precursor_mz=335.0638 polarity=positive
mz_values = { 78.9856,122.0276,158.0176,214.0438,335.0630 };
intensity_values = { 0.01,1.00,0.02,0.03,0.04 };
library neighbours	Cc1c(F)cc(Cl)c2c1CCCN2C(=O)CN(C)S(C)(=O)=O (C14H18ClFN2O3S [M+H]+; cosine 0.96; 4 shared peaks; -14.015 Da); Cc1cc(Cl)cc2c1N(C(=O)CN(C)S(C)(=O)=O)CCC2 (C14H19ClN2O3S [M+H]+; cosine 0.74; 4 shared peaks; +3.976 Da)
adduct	[M+H]+
formula	C13H16ClFN2O3S
smiles	CN(CC(=O)N1CCCc2ccc(F)c(Cl)c21)S(C)(=O)=O
name	N-[2-(8-chloro-7-fluoro-1,2,3,4-tetrahydroquinolin-1-yl)-2-oxoethyl]-N-methylmethanesulfonamide
instrument	Bruker timsTOF Pro 2
collision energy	20/40/60 eV combined
ccs	166.4
